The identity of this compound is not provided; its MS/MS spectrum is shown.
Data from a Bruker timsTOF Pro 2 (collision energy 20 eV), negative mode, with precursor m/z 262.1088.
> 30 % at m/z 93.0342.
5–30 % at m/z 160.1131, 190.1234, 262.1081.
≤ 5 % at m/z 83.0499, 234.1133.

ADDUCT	[M-H]-
FORMULA	C14H17NO4
NAME	2-oxo-2-[3-(phenoxymethyl)piperidin-1-yl]acetic acid
SMILES	O=C(O)C(=O)N1CCCC(COc2ccccc2)C1
